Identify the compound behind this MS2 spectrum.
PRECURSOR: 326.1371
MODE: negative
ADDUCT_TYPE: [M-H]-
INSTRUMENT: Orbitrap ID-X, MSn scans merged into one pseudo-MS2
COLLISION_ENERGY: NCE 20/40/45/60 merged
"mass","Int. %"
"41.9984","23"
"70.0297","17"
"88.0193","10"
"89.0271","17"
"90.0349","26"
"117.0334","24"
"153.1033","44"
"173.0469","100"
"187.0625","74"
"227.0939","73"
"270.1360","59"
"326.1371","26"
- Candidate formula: C15H17N7O2
- Propose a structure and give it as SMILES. O=C(c1ccc2n[nH]nc2c1)N1CCCC(n2cc(CO)nn2)C1
